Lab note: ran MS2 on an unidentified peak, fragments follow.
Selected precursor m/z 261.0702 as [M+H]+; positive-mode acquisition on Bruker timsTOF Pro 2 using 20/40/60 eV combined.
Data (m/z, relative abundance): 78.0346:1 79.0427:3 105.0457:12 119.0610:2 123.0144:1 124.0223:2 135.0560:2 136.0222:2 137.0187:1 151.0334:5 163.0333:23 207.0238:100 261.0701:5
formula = C13H12N2O2S
smiles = C=CC(C)OC(=O)c1cnc(-c2ccncc2)s1
name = but-3-en-2-yl 2-(pyridin-4-yl)-1,3-thiazole-5-carboxylate
